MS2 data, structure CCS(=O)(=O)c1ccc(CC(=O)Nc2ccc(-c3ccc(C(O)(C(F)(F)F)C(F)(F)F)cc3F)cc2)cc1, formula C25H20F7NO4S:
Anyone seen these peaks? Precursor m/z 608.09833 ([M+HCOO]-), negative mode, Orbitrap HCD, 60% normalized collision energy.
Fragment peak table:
68.99561;17(CF3-) 106.04235;5 132.02164;2 154.00926;100 183.04834;24(C9H11O2S-)
185.99902;4 209.02750;3(C10H9O3S-) 282.05395;4
